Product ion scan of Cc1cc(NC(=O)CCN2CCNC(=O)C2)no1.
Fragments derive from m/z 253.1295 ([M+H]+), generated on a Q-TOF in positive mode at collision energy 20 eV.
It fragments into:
85.0761 260 C4H9N2+
113.0713 999 C5H9N2O+
153.0668 96 C7H9N2O2+
225.1340 39 C10H17N4O2+
253.1308 81 C11H17N4O3+
Ion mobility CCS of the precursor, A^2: 159.3
